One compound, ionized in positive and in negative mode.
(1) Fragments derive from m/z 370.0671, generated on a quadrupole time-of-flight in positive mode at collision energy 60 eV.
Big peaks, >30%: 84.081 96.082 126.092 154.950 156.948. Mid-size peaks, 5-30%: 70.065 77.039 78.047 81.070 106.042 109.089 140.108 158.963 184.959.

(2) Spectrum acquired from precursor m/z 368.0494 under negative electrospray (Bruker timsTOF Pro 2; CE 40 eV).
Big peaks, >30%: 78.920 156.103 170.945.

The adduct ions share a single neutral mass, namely 369.0598 from 370.0671 as [M+H]+, 369.0567 from 368.0494 as [M-H]-.
Formula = C16H20BrNO4
Fragments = from the [M+H]+ precursor, 154.950 C6H4Br+, 126.092 C7H12NO+, 96.082 C6H10N+, 84.081 C5H10N+, 78.047 C6H6+
Smiles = O=C(O)CCC1CCCN(C(=O)COc2cccc(Br)c2)C1
